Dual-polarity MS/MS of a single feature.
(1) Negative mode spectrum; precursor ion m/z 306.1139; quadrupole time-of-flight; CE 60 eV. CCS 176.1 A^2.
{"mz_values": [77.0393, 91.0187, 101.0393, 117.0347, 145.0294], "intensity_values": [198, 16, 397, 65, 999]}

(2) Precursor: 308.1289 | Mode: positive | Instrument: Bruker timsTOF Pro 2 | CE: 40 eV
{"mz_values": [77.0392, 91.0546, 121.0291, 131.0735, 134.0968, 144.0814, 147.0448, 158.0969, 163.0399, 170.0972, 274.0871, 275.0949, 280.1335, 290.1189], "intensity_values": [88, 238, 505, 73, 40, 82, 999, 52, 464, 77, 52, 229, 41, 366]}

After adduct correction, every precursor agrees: 307.1212 from 306.1139 as [M-H]-; 307.1216 from 308.1289 as [M+H]+.
{"formula": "C19H17NO3", "fragments": "from the [M-H]- precursor, 145.0294 C9H5O2-, 117.0347 C8H5O-, 101.0393 C8H5-", "smiles": "CCc1cccc(C)c1NC(=O)c1cc(=O)c2ccccc2o1", "name": "N-(2-ethyl-6-methylphenyl)-4-oxo-4H-chromene-2-carboxamide"}
